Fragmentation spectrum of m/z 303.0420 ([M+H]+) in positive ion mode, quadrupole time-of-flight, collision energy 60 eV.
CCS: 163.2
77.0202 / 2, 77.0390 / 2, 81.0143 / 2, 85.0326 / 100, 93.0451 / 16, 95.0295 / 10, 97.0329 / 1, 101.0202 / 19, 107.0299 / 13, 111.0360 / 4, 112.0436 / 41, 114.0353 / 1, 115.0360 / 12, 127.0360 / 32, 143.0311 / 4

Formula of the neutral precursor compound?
C12H9F3N2O2S
Molecular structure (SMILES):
Cc1cc(S(=O)(=O)Nc2ccncc2F)c(F)cc1F
